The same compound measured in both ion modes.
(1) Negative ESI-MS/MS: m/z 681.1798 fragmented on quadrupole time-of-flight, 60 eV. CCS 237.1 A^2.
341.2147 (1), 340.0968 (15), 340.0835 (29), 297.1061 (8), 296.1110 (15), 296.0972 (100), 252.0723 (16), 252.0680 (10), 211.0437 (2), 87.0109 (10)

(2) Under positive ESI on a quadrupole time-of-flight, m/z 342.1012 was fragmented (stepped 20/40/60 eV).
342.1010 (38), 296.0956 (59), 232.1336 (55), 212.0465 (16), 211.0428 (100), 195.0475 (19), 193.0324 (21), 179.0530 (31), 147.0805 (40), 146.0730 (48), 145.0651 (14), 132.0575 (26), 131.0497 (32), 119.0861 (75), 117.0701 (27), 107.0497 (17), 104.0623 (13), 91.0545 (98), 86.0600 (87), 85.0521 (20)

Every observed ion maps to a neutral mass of 341.0935 from 681.1798 as [2M-H]-, 341.0939 from 342.1012 as [M+H]+.
{"formula": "C15H19NO6S", "fragments": "from the [M+H]+ precursor, 296.0956 C14H18NO4S+; 211.0428 C10H11O3S+; 119.0861 C9H11+; 91.0545 C7H7+; 86.0600 C4H8NO+", "smiles": "O=C(O)C1CN(S(=O)(=O)c2cccc3c2OC(C)(C)C3)CCO1"}
